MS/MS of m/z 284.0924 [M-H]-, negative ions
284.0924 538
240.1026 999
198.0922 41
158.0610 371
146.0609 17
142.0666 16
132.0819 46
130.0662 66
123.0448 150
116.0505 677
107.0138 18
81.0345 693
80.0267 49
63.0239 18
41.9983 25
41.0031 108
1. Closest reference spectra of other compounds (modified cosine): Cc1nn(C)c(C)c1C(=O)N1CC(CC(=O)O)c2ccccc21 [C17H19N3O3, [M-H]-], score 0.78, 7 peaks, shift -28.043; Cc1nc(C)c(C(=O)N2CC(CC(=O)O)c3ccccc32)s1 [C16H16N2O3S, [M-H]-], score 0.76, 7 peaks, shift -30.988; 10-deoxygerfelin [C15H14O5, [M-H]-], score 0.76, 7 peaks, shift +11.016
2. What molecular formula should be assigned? C16H15NO4
3. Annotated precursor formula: C16H14NO4-
4. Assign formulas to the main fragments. 240.1026 C15H14NO2-, 158.0610 C10H8NO-, 123.0448 C7H7O2-, 116.0505 C8H6N-, 81.0345 C5H5O-
5. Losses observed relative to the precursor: CO2 (carbon dioxide) to 240.1026
6. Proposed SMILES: Cc1ccc(C(=O)N2CC(CC(=O)O)c3ccccc32)o1
7. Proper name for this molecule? 2-[1-(5-methylfuran-2-carbonyl)-2,3-dihydro-1H-indol-3-yl]acetic acid
8. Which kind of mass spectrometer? Orbitrap ID-X, MSn scans merged into one pseudo-MS2
9. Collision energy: NCE 20/30/40/60 merged
